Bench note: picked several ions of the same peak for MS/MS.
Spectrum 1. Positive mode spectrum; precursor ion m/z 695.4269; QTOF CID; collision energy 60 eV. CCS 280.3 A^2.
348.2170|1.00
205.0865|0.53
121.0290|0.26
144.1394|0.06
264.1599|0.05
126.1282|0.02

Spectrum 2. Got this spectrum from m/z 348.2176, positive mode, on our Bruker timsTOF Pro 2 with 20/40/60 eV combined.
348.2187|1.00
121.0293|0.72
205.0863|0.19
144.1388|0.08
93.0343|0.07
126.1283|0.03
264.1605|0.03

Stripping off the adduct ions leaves 347.2098 from 695.4269 as [2M+H]+; 347.2103 from 348.2176 as [M+H]+.
Formula: C20H29NO4
Fragments: from the [M+H]+ precursor, 205.0863 C12H13O3+; 144.1388 C8H18NO+; 121.0293 C7H5O2+; 93.0343 C6H5O+
Smiles: CC(C)C1(CO)CCN(C(=O)c2ccc(OC3CCOCC3)cc2)C1
